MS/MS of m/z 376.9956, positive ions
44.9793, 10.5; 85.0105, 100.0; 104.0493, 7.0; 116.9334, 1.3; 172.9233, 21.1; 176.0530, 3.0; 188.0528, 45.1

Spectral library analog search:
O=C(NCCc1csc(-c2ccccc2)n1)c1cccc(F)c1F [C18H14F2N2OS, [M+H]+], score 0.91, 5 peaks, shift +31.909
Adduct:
[M+H]+
Molecular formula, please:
C16H13BrN2O2S
Putative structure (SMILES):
O=C(NCCc1csc(-c2ccccc2)n1)c1ccc(Br)o1
Instrument:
Orbitrap ID-X
Energy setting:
NCE 60
